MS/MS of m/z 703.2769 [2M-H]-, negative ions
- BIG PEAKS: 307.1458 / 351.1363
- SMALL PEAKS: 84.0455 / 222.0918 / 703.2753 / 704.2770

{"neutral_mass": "352.1423", "formula": "C20H20N2O4", "precursor_ion": "C40H39N4O8-", "fragments": "351.1363 C20H19N2O4-; 307.1458 C19H19N2O2-", "rdbe": "12", "smiles": "O=C(O)c1cccc(C(=O)NCc2cccc(CN3CCCC3=O)c2)c1", "instrument": "Bruker timsTOF Pro 2", "collision_energy": "20/40/60 eV combined", "ccs": "255.0"}
